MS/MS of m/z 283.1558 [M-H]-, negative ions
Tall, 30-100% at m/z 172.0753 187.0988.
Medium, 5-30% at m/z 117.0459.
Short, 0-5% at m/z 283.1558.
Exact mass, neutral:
284.1637
Which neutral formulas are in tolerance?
C8H24N6O3S (+0.1 ppm), C16H28S2 (-0.6 ppm), C16H20N4O (-2.2 ppm), C11H20F4N4 (+2.3 ppm); 9 CHNOPSFCl formulas within 5 ppm
Provide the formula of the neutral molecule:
C16H20N4O
Product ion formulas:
187.0988 C10H11N4-; 172.0753 C9H8N4-
Please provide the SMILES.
CCc1nc(-c2ccccc2NC(=O)C2CCCC2)n[nH]1
MS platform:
Orbitrap ID-X, MSn scans merged into one pseudo-MS2
Collision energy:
merged NCE 20/40/45/60
